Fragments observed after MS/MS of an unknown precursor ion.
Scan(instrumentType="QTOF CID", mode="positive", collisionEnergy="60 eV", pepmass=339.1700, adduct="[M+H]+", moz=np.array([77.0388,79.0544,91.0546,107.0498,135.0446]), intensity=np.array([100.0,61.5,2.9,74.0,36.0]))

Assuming [M+H]+, what neutral mass results? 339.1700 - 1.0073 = 338.1627 Da.
45 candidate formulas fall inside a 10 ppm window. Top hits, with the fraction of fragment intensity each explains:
C20H22N2O3 -0.9 ppm, 100%
C18H27O4P -5.8 ppm, 100%
C19H27ClO3 -6.4 ppm, 100%
Although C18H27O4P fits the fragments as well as C20H22N2O3 does, the formula is C20H22N2O3 (-0.9 ppm, RDBE 11).
Reading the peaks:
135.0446 C8H7O2+, loss of C12H16N2O
107.0498 C7H7O+, loss of C13H16N2O2
79.0544 C6H7+, loss of C14H16N2O3
77.0388 C6H5+, loss of C14H18N2O3; phenyl
Annotation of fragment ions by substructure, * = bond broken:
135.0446 *C(=O)c1cccc(O)c1C
107.0498 *c1cccc(O)c1C
79.0544 *c1ccccc1
77.0388 *c1ccccc1
Verdict: O=C(NCC1CC(=O)N(C)C1c1ccccc1)c1cccc(O)c1C (formula C20H22N2O3).
